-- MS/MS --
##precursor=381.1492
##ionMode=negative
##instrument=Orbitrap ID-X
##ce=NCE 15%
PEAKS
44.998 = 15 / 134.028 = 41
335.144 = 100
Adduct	[M+HCOO]-
Neutral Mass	336.1508
Formula	C17H24N2O3S
Fragments	335.144 C17H23N2O3S-; 134.028 C4H8NO2S-
Groups	sulfone; urea; benzene ring
Smiles	O=C(NC(c1ccccc1)C1CCCC1)N1CCS(=O)(=O)CC1
